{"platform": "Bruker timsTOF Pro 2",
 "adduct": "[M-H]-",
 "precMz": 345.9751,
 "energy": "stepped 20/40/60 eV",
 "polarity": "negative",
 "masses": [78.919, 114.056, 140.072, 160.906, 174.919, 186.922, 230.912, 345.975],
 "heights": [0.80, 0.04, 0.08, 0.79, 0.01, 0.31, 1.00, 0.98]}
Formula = C12H14BrNO4S
Fragments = 230.912 C7H4BrO2S-, 186.922 C6H4BrS-, 160.906 C4H2BrS-, 140.072 C7H10NO2-, 78.919 Br-
Smiles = O=C(O)C(Cc1sccc1Br)NC(=O)C1CCCO1
